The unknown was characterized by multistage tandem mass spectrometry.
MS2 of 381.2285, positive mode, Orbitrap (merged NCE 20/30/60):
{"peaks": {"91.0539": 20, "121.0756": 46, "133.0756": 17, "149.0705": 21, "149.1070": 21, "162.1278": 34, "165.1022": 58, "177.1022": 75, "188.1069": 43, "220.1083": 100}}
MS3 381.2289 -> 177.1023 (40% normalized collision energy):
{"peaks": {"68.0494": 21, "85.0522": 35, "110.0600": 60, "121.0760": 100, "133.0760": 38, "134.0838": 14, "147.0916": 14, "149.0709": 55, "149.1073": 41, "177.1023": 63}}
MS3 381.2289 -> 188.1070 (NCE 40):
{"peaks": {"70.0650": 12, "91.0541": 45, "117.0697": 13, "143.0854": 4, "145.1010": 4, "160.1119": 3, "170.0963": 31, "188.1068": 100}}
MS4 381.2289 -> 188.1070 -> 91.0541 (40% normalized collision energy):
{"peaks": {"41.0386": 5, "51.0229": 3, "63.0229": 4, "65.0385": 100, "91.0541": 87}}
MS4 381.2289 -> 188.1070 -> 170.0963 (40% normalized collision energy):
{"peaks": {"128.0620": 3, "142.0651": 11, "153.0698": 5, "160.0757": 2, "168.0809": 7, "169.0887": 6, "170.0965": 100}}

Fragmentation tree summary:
C22H29N4O2+ -(C12H16N2O)-> C10H13N2O+
C22H29N4O2+ -(C10H15N3O)-> C12H14NO+ -(C5H7NO)-> C7H7+
C22H29N4O2+ -(C10H15N3O)-> C12H14NO+ -(H2O)-> C12H12N+
1. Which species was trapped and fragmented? [M+H]+
2. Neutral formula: C22H28N4O2
3. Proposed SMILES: O=C(NCc1cccnc1N1CCOCC1)N1CCCC1Cc1ccccc1
